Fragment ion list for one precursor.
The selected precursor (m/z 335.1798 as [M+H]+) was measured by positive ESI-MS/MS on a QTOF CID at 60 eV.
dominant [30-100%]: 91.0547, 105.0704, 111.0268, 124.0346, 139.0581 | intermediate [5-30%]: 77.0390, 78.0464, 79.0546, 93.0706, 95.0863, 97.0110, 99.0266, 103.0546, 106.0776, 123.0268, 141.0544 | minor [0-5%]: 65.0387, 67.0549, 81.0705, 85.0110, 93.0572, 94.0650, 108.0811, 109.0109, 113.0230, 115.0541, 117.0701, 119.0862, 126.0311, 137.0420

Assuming [M+H]+, subtracting the adduct gives 335.1798 - 1.0073 = 334.1725 Da for the neutral.
38 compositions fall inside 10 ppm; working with C18H26N2O2S (+3.1 ppm; RDBE 7).
Interpreting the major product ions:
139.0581 C8H11S+, loss of C10H16N2O2
124.0346 C7H8S+, loss of C11H19N2O2
111.0268 C6H7S+, loss of C12H20N2O2
105.0704 C8H9+, loss of C10H18N2O2S
91.0547 C7H7+, loss of C11H20N2O2S
Output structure Cc1cc(C(C)NC(=O)NCC23CC2COC32CCC2)c(C)s1, formula C18H26N2O2S.
